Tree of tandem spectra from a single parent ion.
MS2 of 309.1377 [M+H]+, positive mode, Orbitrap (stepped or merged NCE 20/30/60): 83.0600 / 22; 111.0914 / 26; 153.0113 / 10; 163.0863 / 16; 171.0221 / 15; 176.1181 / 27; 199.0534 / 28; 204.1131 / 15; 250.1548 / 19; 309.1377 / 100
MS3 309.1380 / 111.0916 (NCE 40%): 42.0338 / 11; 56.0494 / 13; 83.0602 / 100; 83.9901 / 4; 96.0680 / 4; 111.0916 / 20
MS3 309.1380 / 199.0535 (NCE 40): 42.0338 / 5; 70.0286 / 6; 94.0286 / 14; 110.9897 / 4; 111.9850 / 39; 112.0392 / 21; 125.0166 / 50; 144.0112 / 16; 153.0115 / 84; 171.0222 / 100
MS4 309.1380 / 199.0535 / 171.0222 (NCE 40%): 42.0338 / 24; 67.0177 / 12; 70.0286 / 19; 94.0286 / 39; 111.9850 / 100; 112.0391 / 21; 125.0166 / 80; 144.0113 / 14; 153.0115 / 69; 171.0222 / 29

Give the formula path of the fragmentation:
C14H21N4O2S+, minus C8H10N2O2S gives C6H11N2+
C14H21N4O2S+, minus C6H10N2 gives C8H11N2O2S+, minus C2H4 gives C6H7N2O2S+
- Neutral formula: C14H20N4O2S
- Annotated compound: ethyl 4-(1-ethyl-3-methyl-1H-pyrazol-4-yl)-6-methyl-2-thioxo-1,2,3,4-tetrahydro-5-pyrimidinecarboxylate
- Elucidated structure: CCOC(=O)C1=C(C)NC(=S)NC1c1cn(CC)nc1C
